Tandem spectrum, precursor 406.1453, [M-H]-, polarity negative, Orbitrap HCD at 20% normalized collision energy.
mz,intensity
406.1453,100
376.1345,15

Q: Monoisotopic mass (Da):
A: 407.1528
Q: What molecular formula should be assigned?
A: C20H21N7OS
Q: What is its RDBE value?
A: 14
Q: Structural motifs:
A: alcohol, thiophene, pyrazole, pyrimidine
Q: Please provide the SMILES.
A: Cn1cc(C(CO)Nc2nc(-c3cnccn3)nc3sc4c(c23)CCCC4)cn1
